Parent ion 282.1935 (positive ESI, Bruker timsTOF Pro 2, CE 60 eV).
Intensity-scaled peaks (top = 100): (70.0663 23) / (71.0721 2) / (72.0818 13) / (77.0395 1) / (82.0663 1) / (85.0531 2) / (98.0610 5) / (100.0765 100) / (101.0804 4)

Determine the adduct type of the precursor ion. [M+H]+. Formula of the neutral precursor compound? C13H23N5O2. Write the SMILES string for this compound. COC1CCCC1C1COCCN1Cc1nnnn1C.
